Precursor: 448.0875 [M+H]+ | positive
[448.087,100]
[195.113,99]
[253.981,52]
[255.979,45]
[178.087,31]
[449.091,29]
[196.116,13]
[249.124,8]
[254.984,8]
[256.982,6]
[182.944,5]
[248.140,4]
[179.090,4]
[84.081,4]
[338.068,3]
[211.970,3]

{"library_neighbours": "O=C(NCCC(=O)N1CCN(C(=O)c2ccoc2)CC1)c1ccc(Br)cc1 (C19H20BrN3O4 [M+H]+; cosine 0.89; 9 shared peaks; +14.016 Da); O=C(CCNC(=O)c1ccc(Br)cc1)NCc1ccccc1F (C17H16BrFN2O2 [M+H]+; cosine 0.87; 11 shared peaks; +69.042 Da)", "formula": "C20H22BrN3O4", "diagnostic_ions": "84.081 = tetrahydropyridinium (piperidine type)", "smiles": "c1cocc1C(=O)N1CCC(NC(=O)CCNC(=O)c2ccc(Br)cc2)CC1", "instrument": "Bruker timsTOF Pro 2", "collision_energy": "20 eV", "ccs": "199.9"}
